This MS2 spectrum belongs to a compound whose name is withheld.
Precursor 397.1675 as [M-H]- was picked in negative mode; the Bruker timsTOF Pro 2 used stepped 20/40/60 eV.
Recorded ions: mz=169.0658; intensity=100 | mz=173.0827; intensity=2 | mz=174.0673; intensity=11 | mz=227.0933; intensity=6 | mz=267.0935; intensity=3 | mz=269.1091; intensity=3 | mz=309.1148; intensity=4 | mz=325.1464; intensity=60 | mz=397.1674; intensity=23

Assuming [M-H]-, subtracting the adduct gives 397.1675 + 1.0073 = 398.1748 Da for the neutral.
Accurate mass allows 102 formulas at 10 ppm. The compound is C24H22N4O2 (+1.3 ppm, 16 rings plus double bonds).
Which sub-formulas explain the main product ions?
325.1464 C21H17N4-, loss of C3H4O2
227.0933 C12H11N4O-, loss of C12H10O
169.0658 C12H9O-, loss of C12H12N4O
Matched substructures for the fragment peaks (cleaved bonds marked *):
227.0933 *C(C)C(=O)Nc1cccc(-c2nncn2C)c1
169.0658 *Oc1ccc(-c2ccccc2)cc1
Correct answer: CC(Oc1ccc(-c2ccccc2)cc1)C(=O)Nc1cccc(-c2nncn2C)c1 with formula C24H22N4O2
